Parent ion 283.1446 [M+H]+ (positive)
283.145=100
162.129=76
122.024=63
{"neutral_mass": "282.1368", "formula": "C17H18N2O2", "smiles": "O=C(c1cccnc1O)N1CCC(c2ccccc2)CC1", "name": "3-(4-phenylpiperidine-1-carbonyl)pyridin-2-ol", "instrument": "Bruker timsTOF Pro 2", "collision_energy": "20 eV", "ccs": "169.2"}
